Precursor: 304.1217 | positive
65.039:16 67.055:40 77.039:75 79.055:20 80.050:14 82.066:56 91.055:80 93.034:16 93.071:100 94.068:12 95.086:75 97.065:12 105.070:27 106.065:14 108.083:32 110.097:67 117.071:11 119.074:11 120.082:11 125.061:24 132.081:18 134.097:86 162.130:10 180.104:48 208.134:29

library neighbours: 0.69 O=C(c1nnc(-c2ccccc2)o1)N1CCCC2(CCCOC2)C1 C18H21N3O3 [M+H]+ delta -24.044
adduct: [M+H]+
candidate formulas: C11H15F2N5O3 (+0.4 ppm), C13H21NO5S (+1.3 ppm), C13H22ClN3OS (-9.2 ppm); 38 CHNOPSFCl formulas within 10 ppm
formula: C13H21NO5S
precursor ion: C13H22NO5S+
groups: carboxylic acid; methoxy; sulfonamide; pyrrolidine
smiles: COCC1(S(=O)(=O)N2CCC3(C(=O)O)CCCC23)CC1
name: rac-(3aR,6aS)-1-{[1-(methoxymethyl)cyclopropyl]sulfonyl}-octahydrocyclopenta[b]pyrrole-3a-carboxylic acid
instrument: Bruker timsTOF Pro 2
collision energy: 60 eV
ccs: 159.6
